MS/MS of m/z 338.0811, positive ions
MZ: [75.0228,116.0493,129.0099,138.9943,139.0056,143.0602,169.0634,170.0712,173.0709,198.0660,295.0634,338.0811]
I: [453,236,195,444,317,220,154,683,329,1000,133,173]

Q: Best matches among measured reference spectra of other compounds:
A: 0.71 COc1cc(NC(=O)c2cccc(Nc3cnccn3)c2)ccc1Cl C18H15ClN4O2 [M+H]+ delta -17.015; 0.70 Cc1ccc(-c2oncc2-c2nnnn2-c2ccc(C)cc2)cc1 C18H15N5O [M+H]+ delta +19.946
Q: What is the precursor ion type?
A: [M+H]+
Q: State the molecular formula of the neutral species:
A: C17H12ClN5O
Q: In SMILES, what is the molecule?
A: Cc1ccc(-n2nnnc2C(C#N)C(=O)c2cccc(Cl)c2)cc1
Q: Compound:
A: 3-(3-chlorophenyl)-2-[1-(4-methylphenyl)-1H-tetraazol-5-yl]-3-oxopropanenitrile
Q: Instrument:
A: Orbitrap ID-X, MSn scans merged into one pseudo-MS2
Q: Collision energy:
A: stepped or merged NCE 20/30/40/60
